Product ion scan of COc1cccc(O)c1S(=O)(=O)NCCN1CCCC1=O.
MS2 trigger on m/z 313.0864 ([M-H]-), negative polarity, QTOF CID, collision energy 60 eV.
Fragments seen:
+++ (> 30 %): 93.0344 108.0213 121.0303 124.0164
++ (5–30 %): 80.0266 92.0266 109.0295 154.9804
